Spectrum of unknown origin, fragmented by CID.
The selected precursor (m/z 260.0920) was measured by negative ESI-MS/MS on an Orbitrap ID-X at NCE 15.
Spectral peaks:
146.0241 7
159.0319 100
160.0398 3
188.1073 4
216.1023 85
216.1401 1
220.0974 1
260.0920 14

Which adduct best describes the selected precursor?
[M-H]-
What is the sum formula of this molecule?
C14H15NO4
Propose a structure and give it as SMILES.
CCCCC(C(=O)O)N1C(=O)c2ccccc2C1=O
